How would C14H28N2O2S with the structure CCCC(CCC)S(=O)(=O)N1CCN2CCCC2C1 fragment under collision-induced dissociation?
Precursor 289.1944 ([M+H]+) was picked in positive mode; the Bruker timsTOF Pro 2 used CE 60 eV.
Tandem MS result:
127.124	35.8 <C7H15N2+>
125.108	100.0 <C7H13N2+>
123.092	50.8 <C7H11N2+>
96.082	65.6 <C6H10N+>
95.061	23.5 <C5H7N2+>
94.065	19.4 <C6H8N+>
84.081	92.3 <C5H10N+>
82.066	43.7 <C5H8N+>
80.051	7.4 <C5H6N+>
70.066	8.1 <C4H8N+>
68.050	10.3 <C4H6N+>
